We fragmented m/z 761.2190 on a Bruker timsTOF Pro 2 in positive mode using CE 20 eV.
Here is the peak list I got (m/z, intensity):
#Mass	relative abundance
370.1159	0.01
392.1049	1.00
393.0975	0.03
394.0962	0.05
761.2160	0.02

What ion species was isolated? [2M+Na]+. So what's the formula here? C19H19N3O3S. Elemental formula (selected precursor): C38H38N6NaO6S2+.
